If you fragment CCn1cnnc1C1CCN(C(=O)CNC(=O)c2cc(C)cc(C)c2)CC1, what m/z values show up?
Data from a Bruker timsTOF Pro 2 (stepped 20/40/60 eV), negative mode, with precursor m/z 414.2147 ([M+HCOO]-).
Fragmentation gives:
# +++ > 30 %
368.2095
# ++ 5–30 %
144.0816 151.0980 188.0711
# + ≤ 5 %
205.0975
Ion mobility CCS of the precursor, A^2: 197.7
